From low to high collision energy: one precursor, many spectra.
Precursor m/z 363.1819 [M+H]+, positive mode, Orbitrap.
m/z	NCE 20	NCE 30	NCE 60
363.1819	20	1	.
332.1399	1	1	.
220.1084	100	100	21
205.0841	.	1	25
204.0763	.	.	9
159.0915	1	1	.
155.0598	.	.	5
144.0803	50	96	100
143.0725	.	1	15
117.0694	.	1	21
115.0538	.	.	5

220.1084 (C11H14N3O2+) dominates at low energy and 144.0803 (C10H10N+) at high energy.
Annotate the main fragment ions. 220.1084 C11H14N3O2+; 205.0841 C10H11N3O2+; 144.0803 C10H10N+; 143.0725 C10H9N+. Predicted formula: C21H22N4O2. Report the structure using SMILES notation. Cc1noc2nc(C(C)C)cc(C(=O)NCCc3c[nH]c4ccccc34)c12.
